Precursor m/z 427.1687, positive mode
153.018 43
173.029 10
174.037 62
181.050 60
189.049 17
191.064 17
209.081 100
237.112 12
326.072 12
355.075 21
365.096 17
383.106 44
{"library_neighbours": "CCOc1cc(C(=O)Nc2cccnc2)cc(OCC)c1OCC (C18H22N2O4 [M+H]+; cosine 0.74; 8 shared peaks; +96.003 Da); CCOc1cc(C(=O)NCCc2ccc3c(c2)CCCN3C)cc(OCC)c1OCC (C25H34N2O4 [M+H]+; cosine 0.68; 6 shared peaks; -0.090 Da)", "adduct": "[M+H]+", "candidate_formulas": "C23H26N2O4S (+0.2 ppm), C16H31F4O4PS (-0.6 ppm), C12H22F3N10O2P (-0.6 ppm), C21H31O5PS (-3.7 ppm), C13H28Cl2N10S (+4.2 ppm); 98 CHNOPSFCl formulas within 5 ppm", "formula": "C23H26N2O4S", "smiles": "CCOc1cc(C(=O)NCc2cncc(-c3ccsc3)c2)cc(OCC)c1OCC", "instrument": "Orbitrap ID-X", "collision_energy": "NCE 60%"}
